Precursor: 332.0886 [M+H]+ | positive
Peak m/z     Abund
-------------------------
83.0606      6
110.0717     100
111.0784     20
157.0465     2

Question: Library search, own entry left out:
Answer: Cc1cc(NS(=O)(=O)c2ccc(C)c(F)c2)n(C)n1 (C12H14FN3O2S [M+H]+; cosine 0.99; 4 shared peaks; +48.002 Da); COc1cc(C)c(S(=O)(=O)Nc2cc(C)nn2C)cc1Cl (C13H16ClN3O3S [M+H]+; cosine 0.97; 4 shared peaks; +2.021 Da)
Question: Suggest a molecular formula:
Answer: C13H15F2N3O3S
Question: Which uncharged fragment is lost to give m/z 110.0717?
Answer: C8H8F2O3S
Question: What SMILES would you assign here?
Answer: n1c(C)cc(NS(=O)(=O)c2ccc(OCC(F)F)cc2)n1C
Question: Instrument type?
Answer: Bruker timsTOF Pro 2
Question: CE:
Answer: 40 eV
Question: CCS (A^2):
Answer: 176.2
